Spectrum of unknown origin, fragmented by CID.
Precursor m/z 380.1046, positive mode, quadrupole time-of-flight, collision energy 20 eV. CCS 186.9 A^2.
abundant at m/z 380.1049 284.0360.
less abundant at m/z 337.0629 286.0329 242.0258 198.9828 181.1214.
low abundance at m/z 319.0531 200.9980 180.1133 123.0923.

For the [M+H]+ case the neutral comes to 380.1046 - 1.0073 = 379.0973 Da.
Mass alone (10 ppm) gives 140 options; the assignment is C17H19Cl2N5O, error +1.7 ppm, RDBE 10.
What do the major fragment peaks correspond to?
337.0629 C15H15Cl2N4O+, loss of C2H5N
284.0360 C12H12Cl2N3O+, loss of C5H8N2
242.0258 C10H10Cl2N3+, loss of C7H10N2O
198.9828 C8H5Cl2N2+, loss of C9H15N3O
123.0923 C7H11N2+, loss of C10H9Cl2N3O
Fragment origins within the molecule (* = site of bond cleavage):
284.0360 *C1COCCN1Cc1cn2cc(Cl)cc(Cl)c2n1
242.0258 *CCN(*)Cc1cn2cc(Cl)cc(Cl)c2n1
198.9828 *Cc1cn2cc(Cl)cc(Cl)c2n1
123.0923 *CC(*)c1c(C)n[nH]c1C
Solution: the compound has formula C17H19Cl2N5O and SMILES Cc1n[nH]c(C)c1C1COCCN1Cc1cn2cc(Cl)cc(Cl)c2n1.
